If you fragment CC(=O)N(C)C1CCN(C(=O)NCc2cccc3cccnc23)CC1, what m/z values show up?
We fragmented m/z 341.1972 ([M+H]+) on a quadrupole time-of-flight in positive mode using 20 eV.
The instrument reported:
```text
84.0811 Th, 0.03 <C5H10N+>;
142.0661 Th, 0.15 <C10H8N+>;
157.1344 Th, 1.00 <C8H17N2O+>;
185.0717 Th, 0.94 <C11H9N2O+>;
341.1970 Th, 0.13 <C19H25N4O2+>
```
CCS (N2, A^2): 174.9
